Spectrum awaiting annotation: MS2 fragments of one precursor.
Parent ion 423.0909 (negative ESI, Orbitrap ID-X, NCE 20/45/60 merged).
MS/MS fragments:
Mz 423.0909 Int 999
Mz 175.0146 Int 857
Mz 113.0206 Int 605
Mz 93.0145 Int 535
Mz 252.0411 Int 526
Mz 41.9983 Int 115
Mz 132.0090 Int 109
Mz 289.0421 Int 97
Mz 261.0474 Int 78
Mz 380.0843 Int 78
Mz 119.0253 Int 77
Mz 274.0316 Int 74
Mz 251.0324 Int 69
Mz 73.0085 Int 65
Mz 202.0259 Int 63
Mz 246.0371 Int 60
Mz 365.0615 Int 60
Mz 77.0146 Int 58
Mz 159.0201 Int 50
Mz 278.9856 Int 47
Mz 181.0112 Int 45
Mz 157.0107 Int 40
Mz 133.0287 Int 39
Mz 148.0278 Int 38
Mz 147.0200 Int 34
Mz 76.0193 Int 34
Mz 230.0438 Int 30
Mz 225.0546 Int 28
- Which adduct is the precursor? [M-H]-
- Elemental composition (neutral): C21H14F2N4O4
- SMILES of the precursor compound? c1c(F)cc(C(=O)Nc2ccc(-c3nc(-c4ccc(OC)nc4)no3)c(O)c2)cc1F
